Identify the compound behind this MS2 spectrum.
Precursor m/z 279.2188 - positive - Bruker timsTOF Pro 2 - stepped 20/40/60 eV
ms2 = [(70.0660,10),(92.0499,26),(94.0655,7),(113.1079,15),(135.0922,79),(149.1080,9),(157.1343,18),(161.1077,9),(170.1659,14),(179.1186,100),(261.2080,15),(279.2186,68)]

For [M+H]+ the neutral molecule weighs 279.2188 - 1.0073 = 278.2115.
Formula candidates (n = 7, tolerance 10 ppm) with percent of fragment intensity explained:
C12H27FN4O2 -1.0 ppm, 16%
C15H26N4O +3.1 ppm, 97%
C12H30N4OS -9.0 ppm, 16%
Formula C15H26N4O matches the most product ion signal (+3.1 ppm, 5 rings plus double bonds).
What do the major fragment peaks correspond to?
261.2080 C15H25N4+, loss of water (H2O)
179.1186 C10H15N2O+, loss of C5H12N2
170.1659 C9H20N3+, loss of C6H7NO
161.1077 C10H13N2+, loss of C5H14N2O
157.1343 C8H17N2O+, loss of C7H10N2
135.0922 C8H11N2+, loss of C7H16N2O
113.1079 C6H13N2+, loss of C9H14N2O
92.0499 C6H6N+, loss of C9H21N3O
70.0660 C4H8N+, loss of C11H19N3O
Pieces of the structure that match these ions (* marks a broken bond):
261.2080 *C(CN1CCN(C)CC1)CN(C)c1cccc(C)n1
179.1186 *CC(O)CN(C)c1cccc(C)n1
170.1659 *C(CN(*)C)CN1CCN(C)CC1
161.1077 *CC(*)CN(C)c1cccc(C)n1
Pretty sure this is 1-[methyl(6-methylpyridin-2-yl)amino]-3-(4-methylpiperazin-1-yl)propan-2-ol, C15H26N4O, SMILES OC(CN1CCN(C)CC1)CN(C)c1cccc(C)n1.
